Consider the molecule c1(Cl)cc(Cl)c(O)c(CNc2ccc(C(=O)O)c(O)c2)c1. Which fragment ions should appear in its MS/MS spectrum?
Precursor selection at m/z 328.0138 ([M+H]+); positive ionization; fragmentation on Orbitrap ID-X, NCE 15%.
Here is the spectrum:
m/z,Abund,Annotation
154.0498,100,C7H8NO3+
174.9715,38,C7H5Cl2O+
310.0041,3,C14H10Cl2NO3+
136.0394,3,C7H6NO2+
166.0501,3,C8H8NO3+
